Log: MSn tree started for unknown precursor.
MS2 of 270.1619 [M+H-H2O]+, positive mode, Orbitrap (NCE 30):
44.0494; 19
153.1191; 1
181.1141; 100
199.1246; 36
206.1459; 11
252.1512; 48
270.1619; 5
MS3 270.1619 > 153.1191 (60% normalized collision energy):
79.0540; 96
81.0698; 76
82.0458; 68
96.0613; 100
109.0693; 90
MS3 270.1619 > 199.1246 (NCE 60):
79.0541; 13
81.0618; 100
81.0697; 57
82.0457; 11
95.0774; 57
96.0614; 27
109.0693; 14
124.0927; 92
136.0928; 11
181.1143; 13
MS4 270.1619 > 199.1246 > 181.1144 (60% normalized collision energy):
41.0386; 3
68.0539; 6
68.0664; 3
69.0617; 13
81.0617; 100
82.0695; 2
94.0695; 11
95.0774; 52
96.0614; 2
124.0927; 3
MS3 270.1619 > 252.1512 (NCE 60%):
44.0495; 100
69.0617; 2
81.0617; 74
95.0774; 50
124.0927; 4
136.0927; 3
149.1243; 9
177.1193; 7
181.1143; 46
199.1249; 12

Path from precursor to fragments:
C11H21BN3O4+ -(C4H7NO3)-> C7H14BN2O+
C11H21BN3O4+ -(C3H5NO)-> C8H16BN2O3+ -(H2O)-> C8H14BN2O2+
C11H21BN3O4+ -(H2O)-> C11H19BN3O3+
Formula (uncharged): C11H22BN3O5
Annotated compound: Numidargistat
Structure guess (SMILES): CC(N)C(=O)N1CC(CCCB(O)O)C(N)(C(=O)O)C1
